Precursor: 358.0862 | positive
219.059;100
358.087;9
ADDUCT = [M+H]+
FORMULA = C17H15N3O4S
FRAGMENTS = 219.059 C11H11N2OS+
SMILES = Cc1ccc(-c2ccc(=O)n(CCOc3ccccc3[N+](=O)[O-])n2)s1
INSTRUMENT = Bruker timsTOF Pro 2
COLLISION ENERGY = 20 eV
CCS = 179.7
